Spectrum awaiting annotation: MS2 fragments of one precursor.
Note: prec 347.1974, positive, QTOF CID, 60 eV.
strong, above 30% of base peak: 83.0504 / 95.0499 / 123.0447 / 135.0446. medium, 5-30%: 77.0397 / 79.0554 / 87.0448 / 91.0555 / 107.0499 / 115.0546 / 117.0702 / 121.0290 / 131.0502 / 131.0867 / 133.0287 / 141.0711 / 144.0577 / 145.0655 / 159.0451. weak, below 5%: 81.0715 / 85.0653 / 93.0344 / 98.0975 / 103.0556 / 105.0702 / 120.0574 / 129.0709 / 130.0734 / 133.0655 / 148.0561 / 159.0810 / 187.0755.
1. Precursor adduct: [M+H]+
2. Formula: C19H26N2O4
3. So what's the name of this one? N-[(1-carbamoylcyclopentyl)methyl]-2-[(oxolan-2-yl)methoxy]benzamide
4. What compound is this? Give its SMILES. NC(=O)C1(CNC(=O)c2ccccc2OCC2CCCO2)CCCC1
